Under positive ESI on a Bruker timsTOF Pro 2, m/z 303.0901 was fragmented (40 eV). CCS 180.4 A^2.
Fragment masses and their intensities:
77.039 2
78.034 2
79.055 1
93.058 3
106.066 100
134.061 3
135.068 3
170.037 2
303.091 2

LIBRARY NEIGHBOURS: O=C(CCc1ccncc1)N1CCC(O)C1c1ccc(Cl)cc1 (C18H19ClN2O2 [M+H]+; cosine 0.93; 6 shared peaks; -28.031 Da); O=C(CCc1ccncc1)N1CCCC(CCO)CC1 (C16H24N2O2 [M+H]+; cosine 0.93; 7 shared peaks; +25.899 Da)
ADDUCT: [M+H]+
NEUTRAL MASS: 302.0822
FORMULA: C16H15ClN2O2
FRAGMENTS: 106.066 C7H8N+
SMILES: N(C(=O)CCc1ccncc1)c1cc(Cl)cc2c1OCC2
